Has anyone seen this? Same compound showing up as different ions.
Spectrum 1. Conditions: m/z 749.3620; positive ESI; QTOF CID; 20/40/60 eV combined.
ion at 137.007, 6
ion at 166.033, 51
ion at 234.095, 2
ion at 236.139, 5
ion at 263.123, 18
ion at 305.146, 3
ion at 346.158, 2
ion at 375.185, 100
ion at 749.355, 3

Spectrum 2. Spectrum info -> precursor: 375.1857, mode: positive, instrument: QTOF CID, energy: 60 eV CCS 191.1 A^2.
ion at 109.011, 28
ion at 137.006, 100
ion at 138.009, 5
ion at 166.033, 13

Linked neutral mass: 374.1774 from 749.3620 as [2M+H]+, 374.1784 from 375.1857 as [M+H]+
formula: C19H26N4O2S
fragments: from the [2M+H]+ precursor, 375.185 C19H27N4O2S+; 263.123 C14H19N2OS+; 236.139 C12H18N3O2+; 166.033 C8H8NOS+; 137.007 C7H5OS+
name: 2-[5-(propan-2-yl)-1,2,4-oxadiazol-3-yl]-1-{4H,5H,6H,7H-thieno[3,2-c]pyridine-2-carbonyl}azepane
smiles: CC(C)c1nc(C2CCCCCN2C(=O)c2cc3c(s2)CCNC3)no1
